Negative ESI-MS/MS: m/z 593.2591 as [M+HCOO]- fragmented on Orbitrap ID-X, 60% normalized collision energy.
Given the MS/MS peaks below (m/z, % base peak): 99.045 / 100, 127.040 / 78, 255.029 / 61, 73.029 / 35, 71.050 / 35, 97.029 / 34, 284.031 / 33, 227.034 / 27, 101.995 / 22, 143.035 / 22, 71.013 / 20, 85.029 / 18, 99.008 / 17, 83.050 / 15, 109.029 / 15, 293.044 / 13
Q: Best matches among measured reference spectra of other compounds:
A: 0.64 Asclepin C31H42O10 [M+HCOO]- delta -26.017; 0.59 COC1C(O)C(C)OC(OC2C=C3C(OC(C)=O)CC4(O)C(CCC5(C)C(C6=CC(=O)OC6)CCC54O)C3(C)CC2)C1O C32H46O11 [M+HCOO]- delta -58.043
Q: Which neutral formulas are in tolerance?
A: C22H45O13P (+2.0 ppm), C29H40O10 (-2.3 ppm), C18H36F4N10O3S (-3.6 ppm), C22H37F5N4O6 (-4.4 ppm); 177 CHNOPSFCl formulas within 5 ppm
Q: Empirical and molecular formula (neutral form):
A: C29H40O10
Q: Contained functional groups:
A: lactone, aldehyde, alcohol, steroid-type tetracycle
Q: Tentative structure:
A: CC1CC(O)C2(O)OC3CC4(C=O)C(CCC5C4CCC4(C)C(O)(C6=CC(=O)OC6)CCC54O)CC3OC2O1
